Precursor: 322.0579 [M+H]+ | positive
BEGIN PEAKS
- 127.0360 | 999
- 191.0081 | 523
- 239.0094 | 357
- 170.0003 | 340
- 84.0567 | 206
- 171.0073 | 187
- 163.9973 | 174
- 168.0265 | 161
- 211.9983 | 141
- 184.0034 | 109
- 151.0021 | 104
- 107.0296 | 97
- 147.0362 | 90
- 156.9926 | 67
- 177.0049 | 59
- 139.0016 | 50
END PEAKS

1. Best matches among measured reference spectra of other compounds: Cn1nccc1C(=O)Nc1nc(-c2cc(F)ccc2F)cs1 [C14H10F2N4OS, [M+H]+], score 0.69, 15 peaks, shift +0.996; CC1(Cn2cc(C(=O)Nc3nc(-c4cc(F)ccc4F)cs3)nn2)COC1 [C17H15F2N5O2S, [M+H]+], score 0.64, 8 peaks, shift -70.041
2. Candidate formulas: C15H13ClFN3S (+1.1 ppm), C13H9F2N5OS (+3.2 ppm), C7H18Cl2N5O3P (-5.6 ppm); 74 CHNOPSFCl formulas within 10 ppm
3. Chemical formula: C13H9F2N5OS
4. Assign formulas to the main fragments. 239.0094 C10H5F2N2OS+, 84.0567 C3H6N3+
5. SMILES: Cn1nncc1C(=O)Nc1nc(-c2cc(F)ccc2F)cs1
6. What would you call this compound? N-[4-(2,5-difluorophenyl)-1,3-thiazol-2-yl]-1-methyl-1H-1,2,3-triazole-5-carboxamide
7. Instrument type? Bruker timsTOF Pro 2
8. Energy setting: 60 eV
9. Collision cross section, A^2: 171.5
